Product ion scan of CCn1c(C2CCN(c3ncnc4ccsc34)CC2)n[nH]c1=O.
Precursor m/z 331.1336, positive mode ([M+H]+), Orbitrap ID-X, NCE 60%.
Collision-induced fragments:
82.0650 -- 114 (C5H8N+),
96.0806 -- 143,
124.0504 -- 109 (C5H6N3O+),
126.0660 -- 132 (C5H8N3O+),
137.0167 -- 210 (C6H5N2S+),
152.0275 -- 589 (C6H6N3S+),
152.0817 -- 561 (C7H10N3O+),
164.0276 -- 999 (C7H6N3S+),
165.0355 -- 114 (C7H7N3S+),
178.0433 -- 232 (C8H8N3S+),
245.0855 -- 297,
303.1022 -- 843 (C13H15N6OS+)
